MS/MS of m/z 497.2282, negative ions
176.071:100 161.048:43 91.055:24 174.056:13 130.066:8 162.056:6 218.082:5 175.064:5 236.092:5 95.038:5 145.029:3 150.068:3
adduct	[M-H]-
candidate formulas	C27H34N2O7 (-2.3 ppm), C15H32ClF5N10O (-2.9 ppm), C21H38ClF2N4O3P (+3.3 ppm); 120 CHNOPSFCl formulas within 5 ppm
formula	C27H34N2O7
fragments	218.082 C12H12NO3-; 176.071 C10H10NO2-; 175.064 C10H9NO2-; 174.056 C10H8NO2-; 162.056 C9H8NO2-; 161.048 C9H7NO2-; 130.066 C9H8N-; 91.055 C7H7-
class	Amino acids, peptides, and analogues
smiles	CCOC(=O)C(CCc1ccccc1)NC(C)C(=O)N1Cc2cc(OC)c(OC)cc2CC1C(=O)O
name	Moexipril
instrument	Orbitrap ID-X
collision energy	NCE 60
